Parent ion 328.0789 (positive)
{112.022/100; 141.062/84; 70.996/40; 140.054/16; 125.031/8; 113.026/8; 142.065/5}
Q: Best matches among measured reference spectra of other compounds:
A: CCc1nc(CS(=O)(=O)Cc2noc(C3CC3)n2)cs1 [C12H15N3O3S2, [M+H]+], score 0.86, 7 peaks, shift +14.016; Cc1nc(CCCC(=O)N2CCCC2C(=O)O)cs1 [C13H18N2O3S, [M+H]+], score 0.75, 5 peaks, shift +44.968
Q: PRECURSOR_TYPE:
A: [M+H]+
Q: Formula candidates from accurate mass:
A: C13H15ClFN5S (-1.4 ppm), C13H17N3O3S2 (+1.5 ppm), C9H18Cl2F3N3O2 (-3.6 ppm), C9H17ClF3NO6 (+6.0 ppm), C13H20ClF2NS2 (+6.9 ppm); 73 CHNOPSFCl formulas within 10 ppm
Q: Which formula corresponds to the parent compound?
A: C13H17N3O3S2
Q: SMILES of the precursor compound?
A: CCCc1nc(CS(=O)CC(=O)Nc2cc(C)on2)cs1
Q: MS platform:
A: Bruker timsTOF Pro 2
Q: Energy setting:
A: 60 eV
Q: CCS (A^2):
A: 168.3
